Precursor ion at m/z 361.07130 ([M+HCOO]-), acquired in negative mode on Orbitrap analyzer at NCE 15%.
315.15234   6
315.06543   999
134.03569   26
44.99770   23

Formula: C15H13ClN4O2
Neutral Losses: CH2O2 (formic acid from the adduct) to 315.06543
Groups: amide, benzene ring, pyrazole, aryl chloride
Smiles: O=C(Cn1ccn2nccc2c1=O)NCc1ccc(Cl)cc1
